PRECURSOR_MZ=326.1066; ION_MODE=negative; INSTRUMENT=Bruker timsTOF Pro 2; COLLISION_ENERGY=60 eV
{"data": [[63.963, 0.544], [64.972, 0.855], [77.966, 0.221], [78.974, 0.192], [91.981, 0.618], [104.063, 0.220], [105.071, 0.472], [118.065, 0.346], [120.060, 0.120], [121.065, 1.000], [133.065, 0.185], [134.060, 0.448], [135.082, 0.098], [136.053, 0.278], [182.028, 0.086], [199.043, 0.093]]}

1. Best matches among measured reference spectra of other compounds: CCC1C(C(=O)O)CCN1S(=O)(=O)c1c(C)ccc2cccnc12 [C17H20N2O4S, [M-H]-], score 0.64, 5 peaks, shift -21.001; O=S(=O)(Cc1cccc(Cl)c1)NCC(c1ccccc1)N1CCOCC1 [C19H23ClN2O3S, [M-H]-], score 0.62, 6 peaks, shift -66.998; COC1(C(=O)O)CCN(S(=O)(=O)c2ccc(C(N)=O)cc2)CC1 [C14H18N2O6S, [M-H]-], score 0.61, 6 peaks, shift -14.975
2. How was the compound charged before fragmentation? [M-H]-
3. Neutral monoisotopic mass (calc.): 327.1140
4. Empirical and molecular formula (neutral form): C15H21NO5S
5. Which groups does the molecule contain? carboxylic acid; methoxy; sulfonamide; benzene ring; pyrrolidine
6. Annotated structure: COc1cc(C)cc(C)c1S(=O)(=O)N1CC(C)C(C(=O)O)C1
7. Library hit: rac-(3R,4R)-1-(2-methoxy-4,6-dimethylbenzenesulfonyl)-4-methylpyrrolidine-3-carboxylic acid
